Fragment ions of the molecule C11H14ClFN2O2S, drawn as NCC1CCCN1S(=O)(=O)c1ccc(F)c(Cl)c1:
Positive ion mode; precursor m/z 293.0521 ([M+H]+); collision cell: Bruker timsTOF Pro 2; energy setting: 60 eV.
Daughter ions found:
-----
{128.991, 1.00}
{108.985, 0.47}
{156.997, 0.17}
{74.016, 0.06}
{93.014, 0.05}
{94.022, 0.04}
{84.081, 0.03}
{82.066, 0.02}
-----
CCS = 166.7
